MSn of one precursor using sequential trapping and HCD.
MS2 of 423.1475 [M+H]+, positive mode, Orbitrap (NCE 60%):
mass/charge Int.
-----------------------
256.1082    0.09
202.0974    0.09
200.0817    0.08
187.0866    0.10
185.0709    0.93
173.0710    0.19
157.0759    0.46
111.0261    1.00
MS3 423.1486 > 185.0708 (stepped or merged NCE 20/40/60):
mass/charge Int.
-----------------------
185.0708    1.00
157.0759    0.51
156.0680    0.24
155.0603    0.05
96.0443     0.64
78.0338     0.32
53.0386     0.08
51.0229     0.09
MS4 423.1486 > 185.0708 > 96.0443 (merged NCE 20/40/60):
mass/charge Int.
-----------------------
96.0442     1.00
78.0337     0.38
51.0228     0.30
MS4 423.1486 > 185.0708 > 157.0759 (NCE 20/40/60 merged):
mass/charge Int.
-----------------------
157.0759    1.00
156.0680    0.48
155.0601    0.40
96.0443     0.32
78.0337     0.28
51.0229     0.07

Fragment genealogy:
C22H23N4O3S+ -(C11H14N2O2S)-> C11H9N2O+ -(C6H3N)-> C5H6NO+
C22H23N4O3S+ -(C11H14N2O2S)-> C11H9N2O+ -(CO)-> C10H9N2+
- Molecular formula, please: C22H22N4O3S
- Resolved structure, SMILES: O=C1CC(C(=O)N2CCc3nc4ccccn4c(=O)c3C2)CN1CCc1cccs1
